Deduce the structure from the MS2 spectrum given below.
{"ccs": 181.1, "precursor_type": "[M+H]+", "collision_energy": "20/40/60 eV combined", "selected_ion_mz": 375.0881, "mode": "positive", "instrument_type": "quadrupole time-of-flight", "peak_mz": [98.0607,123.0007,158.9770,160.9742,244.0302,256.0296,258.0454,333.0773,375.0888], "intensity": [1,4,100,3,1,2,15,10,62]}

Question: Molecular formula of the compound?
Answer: C16H20Cl2N2O4
Question: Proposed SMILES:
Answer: CC(=O)N(CC(=O)O)CC1CN(Cc2ccc(Cl)cc2Cl)CCO1
